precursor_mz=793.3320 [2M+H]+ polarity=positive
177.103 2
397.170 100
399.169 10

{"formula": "C21H24N4O2S", "groups": "amide; pyridine; morpholine; thiophene", "smiles": "Cc1cc(C)c2c(C)c(C(=O)NCc3ccc(N4CCOCC4)nc3)sc2n1", "instrument": "Bruker timsTOF Pro 2", "collision_energy": "40 eV", "ccs": "268.6"}
